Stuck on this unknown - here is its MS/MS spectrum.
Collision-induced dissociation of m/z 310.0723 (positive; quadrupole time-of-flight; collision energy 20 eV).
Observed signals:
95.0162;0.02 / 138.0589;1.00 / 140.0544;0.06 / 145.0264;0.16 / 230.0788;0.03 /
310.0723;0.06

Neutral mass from [M+H]+: 310.0723 - 1.0073 = 309.0650 Da.
Formula: C12H14F3NO3S, +1.2 ppm, RDBE 5 (one of 61 candidates at 10 ppm).
Identify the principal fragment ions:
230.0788 C11H11F3NO+, loss of CH4O2S
145.0264 C7H4F3+, loss of C5H11NO3S
138.0589 C4H12NO2S+, loss of C8H3F3O
Substructures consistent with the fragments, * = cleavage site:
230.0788 *CCN(C)C(=O)Cc1cc(F)c(F)cc1F
145.0264 *Cc1cc(F)c(F)cc1F
138.0589 *N(C)CCS(C)(=O)=O
Identified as N-(2-methanesulfonylethyl)-N-methyl-2-(2,4,5-trifluorophenyl)acetamide (C12H14F3NO3S); SMILES: CN(CCS(C)(=O)=O)C(=O)Cc1cc(F)c(F)cc1F
